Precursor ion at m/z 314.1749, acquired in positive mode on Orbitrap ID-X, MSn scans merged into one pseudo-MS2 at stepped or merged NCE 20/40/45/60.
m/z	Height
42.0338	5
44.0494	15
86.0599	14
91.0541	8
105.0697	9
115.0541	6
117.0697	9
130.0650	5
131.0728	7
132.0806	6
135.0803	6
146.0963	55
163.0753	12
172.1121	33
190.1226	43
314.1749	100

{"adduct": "[M+H]+", "formula": "C19H23NO3", "smiles": "COc1cccc(OCC(O)CN2CCc3ccccc3C2)c1", "name": "1-(3,4-dihydro-1H-isoquinolin-2-yl)-3-(3-methoxyphenoxy)propan-2-ol"}
